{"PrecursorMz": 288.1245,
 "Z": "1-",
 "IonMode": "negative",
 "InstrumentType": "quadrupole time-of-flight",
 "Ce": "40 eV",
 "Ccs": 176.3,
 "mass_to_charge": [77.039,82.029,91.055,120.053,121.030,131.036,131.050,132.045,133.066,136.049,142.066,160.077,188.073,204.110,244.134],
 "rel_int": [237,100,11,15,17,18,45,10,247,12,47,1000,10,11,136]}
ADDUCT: [M-H]-
FORMULA: C16H19NO4
SMILES: O=C(O)c1cccc(C(=O)N(CC2CCOC2)C2CC2)c1
